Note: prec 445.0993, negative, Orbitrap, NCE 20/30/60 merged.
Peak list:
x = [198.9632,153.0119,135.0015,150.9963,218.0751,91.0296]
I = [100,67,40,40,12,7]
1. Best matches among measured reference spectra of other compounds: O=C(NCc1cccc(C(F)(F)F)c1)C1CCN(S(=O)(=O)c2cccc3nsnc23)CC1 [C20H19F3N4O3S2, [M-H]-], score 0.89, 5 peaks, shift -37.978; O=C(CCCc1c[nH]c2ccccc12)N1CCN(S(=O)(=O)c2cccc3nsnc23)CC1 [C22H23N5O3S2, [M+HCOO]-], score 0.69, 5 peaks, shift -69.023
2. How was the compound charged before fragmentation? [M-H]-
3. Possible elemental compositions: C19H17F2N6O3P (-0.5 ppm), C20H19FN4O5S (+1.2 ppm), C20H22N4O4S2 (-3.7 ppm), C12H15F5N8O5 (-4.4 ppm), C15H27Cl2F3O7 (-4.5 ppm); 165 CHNOPSFCl formulas within 5 ppm
4. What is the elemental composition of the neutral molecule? C20H22N4O4S2
5. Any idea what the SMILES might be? COc1cccc(CNC(=O)C2CCCN(S(=O)(=O)c3cccc4nsnc34)C2)c1
